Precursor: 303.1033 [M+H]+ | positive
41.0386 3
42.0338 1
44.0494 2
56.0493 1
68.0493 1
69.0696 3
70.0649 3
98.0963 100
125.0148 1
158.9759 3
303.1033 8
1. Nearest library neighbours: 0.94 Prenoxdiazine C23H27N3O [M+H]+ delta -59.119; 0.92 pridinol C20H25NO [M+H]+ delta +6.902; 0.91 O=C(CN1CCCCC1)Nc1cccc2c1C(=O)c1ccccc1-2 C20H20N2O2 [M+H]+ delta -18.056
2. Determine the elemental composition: C14H20Cl2N2O
3. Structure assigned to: 1-(3,5-dichloro-2-methoxyphenyl)-N-(piperidin-4-ylmethyl)methanamine
4. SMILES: COc1c(Cl)cc(Cl)cc1CNCC1CCNCC1
5. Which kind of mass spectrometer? Orbitrap ID-X, MSn scans merged into one pseudo-MS2
6. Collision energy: stepped or merged NCE 20/30/40/60
